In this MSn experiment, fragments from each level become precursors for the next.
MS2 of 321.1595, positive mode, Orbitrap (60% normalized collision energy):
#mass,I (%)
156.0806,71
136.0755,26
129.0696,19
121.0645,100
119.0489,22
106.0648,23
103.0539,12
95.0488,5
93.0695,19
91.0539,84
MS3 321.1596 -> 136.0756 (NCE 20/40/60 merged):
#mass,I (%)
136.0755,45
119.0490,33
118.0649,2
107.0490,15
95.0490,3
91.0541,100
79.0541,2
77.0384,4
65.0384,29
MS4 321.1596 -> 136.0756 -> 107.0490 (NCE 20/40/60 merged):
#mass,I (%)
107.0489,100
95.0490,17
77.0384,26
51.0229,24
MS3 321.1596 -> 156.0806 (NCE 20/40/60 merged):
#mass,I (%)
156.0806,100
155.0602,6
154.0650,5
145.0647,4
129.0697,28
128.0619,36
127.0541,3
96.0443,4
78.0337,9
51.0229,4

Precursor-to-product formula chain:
C20H21N2O2+ -(C12H11NO)-> C8H10NO+ -(CH3N)-> C7H7O+
C20H21N2O2+ -(C9H11NO2)-> C11H10N+
{"adduct": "[M+H]+", "formula": "C20H20N2O2", "smiles": "O=C(NCCc1ccc(O)cc1)C(c1ccccc1)n1cccc1"}
